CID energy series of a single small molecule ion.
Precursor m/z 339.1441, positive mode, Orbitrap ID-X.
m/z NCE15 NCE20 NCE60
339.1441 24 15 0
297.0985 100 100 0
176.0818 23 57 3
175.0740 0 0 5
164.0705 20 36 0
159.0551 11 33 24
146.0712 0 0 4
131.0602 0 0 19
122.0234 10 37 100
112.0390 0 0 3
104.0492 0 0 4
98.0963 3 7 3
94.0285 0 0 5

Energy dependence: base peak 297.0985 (C15H13N4O3+) at low CE -> 122.0234 (C6H4NO2+) at high CE.
- Ion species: [M+H]+
- Annotate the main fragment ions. 297.0985 C15H13N4O3+; 176.0818 C9H10N3O+; 164.0705 C9H10NO2+; 159.0551 C9H7N2O+; 131.0602 C8H7N2+; 122.0234 C6H4NO2+
- Elemental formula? C18H18N4O3
- 2D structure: CC(C)Oc1ccc(C(=O)NCc2nccnc2-c2ccco2)cn1
